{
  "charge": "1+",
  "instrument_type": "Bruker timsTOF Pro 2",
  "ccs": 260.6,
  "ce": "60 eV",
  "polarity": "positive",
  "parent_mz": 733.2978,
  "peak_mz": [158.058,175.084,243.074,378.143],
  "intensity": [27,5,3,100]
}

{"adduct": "[2M+Na]+", "formula": "C19H21N3O4", "fragments": "378.143 C19H21N3NaO4+, 243.074 C11H12N2NaO3+, 175.084 C8H12N2NaO+, 158.058 C8H9NNaO+", "groups": "amide; lactam; benzene ring; pyridine", "smiles": "Cc1cc(C)c(CNC(=O)CN2C(=O)C(C)Oc3ccccc32)c(=O)[nH]1"}
